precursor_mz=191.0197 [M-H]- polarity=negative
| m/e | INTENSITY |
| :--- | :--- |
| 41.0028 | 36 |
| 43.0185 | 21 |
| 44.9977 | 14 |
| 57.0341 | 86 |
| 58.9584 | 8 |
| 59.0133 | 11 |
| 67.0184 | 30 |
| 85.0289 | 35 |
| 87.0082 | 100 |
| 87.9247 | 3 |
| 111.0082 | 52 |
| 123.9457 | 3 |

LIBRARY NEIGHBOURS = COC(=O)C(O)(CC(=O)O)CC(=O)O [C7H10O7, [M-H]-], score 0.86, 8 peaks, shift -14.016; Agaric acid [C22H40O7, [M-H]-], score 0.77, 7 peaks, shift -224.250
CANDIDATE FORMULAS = C6H8O7 (-0.1 ppm), C7H7ClF2N2 (+2.1 ppm), C7H12O2S2 (-4.7 ppm)
FORMULA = C6H8O7
DIAGNOSTIC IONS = 59.0133 = acetate or sugar cross-ring ion
NP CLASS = Fatty acids / Fatty Acids and Conjugates / Hydroxy fatty acids
SMILES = O=C(O)CC(O)(CC(=O)O)C(=O)O
NAME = citric acid
REPORTED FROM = Caenorhabditis elegans, Aronia melanocarpa and 18 more
INSTRUMENT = Orbitrap ID-X
COLLISION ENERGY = 60% (normalized)
